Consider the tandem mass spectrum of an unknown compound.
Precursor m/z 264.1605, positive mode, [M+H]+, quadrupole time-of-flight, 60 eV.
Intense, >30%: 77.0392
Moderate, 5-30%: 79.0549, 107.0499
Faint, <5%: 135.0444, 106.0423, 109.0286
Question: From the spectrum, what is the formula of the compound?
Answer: C15H21NO3
Question: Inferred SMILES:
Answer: CC(C)OC1CC(NC(=O)c2ccoc2C2CC2)C1
Question: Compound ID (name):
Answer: 2-cyclopropyl-N-[(1s,3s)-3-(propan-2-yloxy)cyclobutyl]furan-3-carboxamide
